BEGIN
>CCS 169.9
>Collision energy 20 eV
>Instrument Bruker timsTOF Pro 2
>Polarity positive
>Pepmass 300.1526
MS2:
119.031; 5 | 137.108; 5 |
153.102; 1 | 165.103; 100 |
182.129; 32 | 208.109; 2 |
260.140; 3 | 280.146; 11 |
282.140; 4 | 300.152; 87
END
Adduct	[M+H]+
Neutral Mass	299.1445
Precursor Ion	C14H20F2N3O2+
Fragments	282.140 C14H18F2N3O+; 280.146 C14H19FN3O2+; 182.129 C9H16N3O+; 137.108 C8H13N2+; 119.031 C5H5F2O+
Neutral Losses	H2O (water) to 282.140, FH (hydrogen fluoride) to 280.146
Formula	C14H19F2N3O2
Rdbe	6
Groups	amide
Smiles	CCc1n[nH]c(=O)c(CNC(=O)C2CC2C(F)F)c1CC
Name	(1S,2S)-N-[(5,6-diethyl-3-oxo-2,3-dihydropyridazin-4-yl)methyl]-2-(difluoromethyl)cyclopropane-1-carboxamide
